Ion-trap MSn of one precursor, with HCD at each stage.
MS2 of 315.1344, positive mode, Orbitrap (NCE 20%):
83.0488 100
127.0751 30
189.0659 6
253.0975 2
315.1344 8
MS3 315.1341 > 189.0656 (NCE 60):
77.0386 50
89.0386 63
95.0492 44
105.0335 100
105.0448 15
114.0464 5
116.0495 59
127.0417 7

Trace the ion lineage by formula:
C17H19N2O4+ -(C7H10O2)-> C10H9N2O2+
Q: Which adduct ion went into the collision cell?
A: [M+H]+
Q: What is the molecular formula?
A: C17H18N2O4
Q: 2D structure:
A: c1ccccc1-c1cc(C(=O)N2CCC3(CC2)OCCO3)no1
